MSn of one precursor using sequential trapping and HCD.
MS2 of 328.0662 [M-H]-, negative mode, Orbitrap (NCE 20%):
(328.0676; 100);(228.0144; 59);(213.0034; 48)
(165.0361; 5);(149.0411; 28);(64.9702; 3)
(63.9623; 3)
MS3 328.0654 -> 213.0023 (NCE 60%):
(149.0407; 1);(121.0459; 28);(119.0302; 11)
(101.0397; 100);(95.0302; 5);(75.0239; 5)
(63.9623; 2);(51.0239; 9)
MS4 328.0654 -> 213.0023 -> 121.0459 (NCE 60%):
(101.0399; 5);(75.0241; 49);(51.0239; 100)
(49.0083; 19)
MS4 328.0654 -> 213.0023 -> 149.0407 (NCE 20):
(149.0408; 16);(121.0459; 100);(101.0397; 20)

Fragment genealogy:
C14H15FNO5S- -(C5H9NO2)-> C9H6FO3S- -(CO3S)-> C8H6F-
C14H15FNO5S- -(C5H9NO2)-> C9H6FO3S- -(O2S)-> C9H6FO-
FORMULA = C14H16FNO5S
SMILES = Cc1c(S(=O)(=O)NC(C(=O)O)C(C)C)oc2ccc(F)cc12
